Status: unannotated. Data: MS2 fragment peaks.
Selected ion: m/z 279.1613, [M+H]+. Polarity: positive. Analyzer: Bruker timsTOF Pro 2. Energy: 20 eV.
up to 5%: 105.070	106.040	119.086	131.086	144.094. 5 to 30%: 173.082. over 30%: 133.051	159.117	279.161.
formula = C17H18N4
smiles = c1(C#N)cnc(N2CCC(c3ccc(C)cc3C)C2)cn1
